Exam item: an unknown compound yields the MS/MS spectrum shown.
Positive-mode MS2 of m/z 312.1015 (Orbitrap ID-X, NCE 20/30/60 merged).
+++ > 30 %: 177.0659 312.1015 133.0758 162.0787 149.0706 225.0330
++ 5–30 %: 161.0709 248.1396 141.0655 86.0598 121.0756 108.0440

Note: [M+H]+ assumed; M = 312.1015 - 1.0073 = 311.0942 Da.
There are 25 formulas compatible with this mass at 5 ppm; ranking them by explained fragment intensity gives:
C13H17N3O4S +0.8 ppm, 100%
C11H11F2N7O2 0.0 ppm, 95%
C12H15FN5O2P -1.7 ppm, 95%
C13H15ClFN5O -2.2 ppm, 92%
C8H12F3N7O3 -3.7 ppm, 85%
Formula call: C13H17N3O4S | +0.8 ppm | RDBE 7
Candidate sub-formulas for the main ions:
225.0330 C9H9N2O3S+, loss of morpholine (C4H9NO)
162.0787 C9H10N2O+, loss of C4H8NO3S
161.0709 C9H9N2O+, loss of C4H9NO3S
149.0706 C8H9N2O+, loss of C5H9NO3S
133.0758 C8H9N2+, loss of C5H9NO4S
121.0756 C7H9N2+, loss of C6H9NO4S
86.0598 C4H8NO+, loss of C9H10N2O3S
The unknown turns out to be 4-{[5-(3,4-DIMETHYL-1H-PYRAZOL-5-YL)FURAN-2-YL]SULFONYL}MORPHOLINE; its formula is C13H17N3O4S and its SMILES is Cc1[nH]nc(-c2ccc(S(=O)(=O)N3CCOCC3)o2)c1C.
